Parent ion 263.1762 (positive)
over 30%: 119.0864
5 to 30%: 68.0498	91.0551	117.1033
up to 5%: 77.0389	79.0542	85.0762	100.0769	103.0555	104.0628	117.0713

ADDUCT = [M+H]+
NEUTRAL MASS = 262.1681
CANDIDATE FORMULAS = C8H22N8S (+0.4 ppm), C12H23FN2O3 (-1.3 ppm), C15H22N2O2 (+3.0 ppm), C14H27ClO2 (-3.9 ppm), C8H19FN8O (+8.9 ppm); 8 CHNOPSFCl formulas within 10 ppm
FORMULA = C15H22N2O2
FRAGMENTS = 119.0864 C9H11+, 91.0551 C7H7+, 68.0498 C4H6N+
DIAGNOSTIC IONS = 91.0551 = benzyl/tropylium
GROUPS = amide; methoxy; secondary amine; benzene ring; pyrrolidine
SMILES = O=C(Cc1cc(C)ccc1C)NC1CNCC1OC
INSTRUMENT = Bruker timsTOF Pro 2
COLLISION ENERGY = 40 eV
CCS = 165.4
